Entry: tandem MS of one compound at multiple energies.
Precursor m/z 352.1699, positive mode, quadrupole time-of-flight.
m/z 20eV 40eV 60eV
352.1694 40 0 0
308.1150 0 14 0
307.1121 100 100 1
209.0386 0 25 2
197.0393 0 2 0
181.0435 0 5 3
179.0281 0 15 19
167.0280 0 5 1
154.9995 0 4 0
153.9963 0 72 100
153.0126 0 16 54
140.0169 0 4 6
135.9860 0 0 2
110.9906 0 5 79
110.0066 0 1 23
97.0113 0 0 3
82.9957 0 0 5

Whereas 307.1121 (C15H19N2O3S+) is the most intense fragment under gentle conditions, 153.9963 (C6H4NO2S+) prevails under harsh ones.
Question: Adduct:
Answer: [M+H]+
Question: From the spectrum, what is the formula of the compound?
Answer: C17H25N3O3S
Question: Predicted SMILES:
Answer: CN(C)CC1COC2(CCCC2)CN1C(=O)c1ccc(C(N)=O)s1
